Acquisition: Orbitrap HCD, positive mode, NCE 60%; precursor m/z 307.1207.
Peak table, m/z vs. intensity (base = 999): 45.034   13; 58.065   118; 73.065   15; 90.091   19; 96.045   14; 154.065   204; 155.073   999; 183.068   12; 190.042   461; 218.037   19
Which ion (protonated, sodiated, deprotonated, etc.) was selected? [M+H]+. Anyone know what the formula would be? C16H19ClN2O2. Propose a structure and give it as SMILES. COCCCNC(=O)Cc1cccn1-c1cccc(Cl)c1.
